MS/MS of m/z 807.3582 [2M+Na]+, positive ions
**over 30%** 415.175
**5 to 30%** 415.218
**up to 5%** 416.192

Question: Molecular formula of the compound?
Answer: C22H24N4O3
Question: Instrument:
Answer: Bruker timsTOF Pro 2
Question: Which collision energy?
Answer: 20 eV
Question: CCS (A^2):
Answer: 281.1
